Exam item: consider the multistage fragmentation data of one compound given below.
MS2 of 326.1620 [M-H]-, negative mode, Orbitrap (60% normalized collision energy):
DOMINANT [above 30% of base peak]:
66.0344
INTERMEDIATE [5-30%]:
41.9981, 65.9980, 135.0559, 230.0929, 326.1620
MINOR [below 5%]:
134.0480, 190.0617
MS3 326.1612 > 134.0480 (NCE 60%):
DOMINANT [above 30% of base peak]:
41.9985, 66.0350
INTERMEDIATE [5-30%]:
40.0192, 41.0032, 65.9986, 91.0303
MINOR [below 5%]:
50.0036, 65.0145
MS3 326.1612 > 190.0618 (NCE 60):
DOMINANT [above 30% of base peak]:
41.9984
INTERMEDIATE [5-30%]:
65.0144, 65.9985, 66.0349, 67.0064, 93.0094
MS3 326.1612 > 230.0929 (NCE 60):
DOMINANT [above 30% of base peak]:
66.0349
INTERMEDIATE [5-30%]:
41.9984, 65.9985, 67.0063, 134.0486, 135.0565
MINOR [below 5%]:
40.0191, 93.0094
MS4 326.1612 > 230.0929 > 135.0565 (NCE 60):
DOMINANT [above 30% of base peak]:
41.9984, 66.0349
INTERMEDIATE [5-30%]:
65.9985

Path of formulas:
C17H20N5O2- -(C8H12N2)-> C9H8N3O2-
C17H20N5O2- -(C5H8N2)-> C12H12N3O2- -(C5H5NO)-> C7H7N2O-
Formula: C17H21N5O2
Smiles: Cn1cc(CC2CCN(C(=O)c3cc(=O)[nH]c(C4CC4)n3)C2)cn1
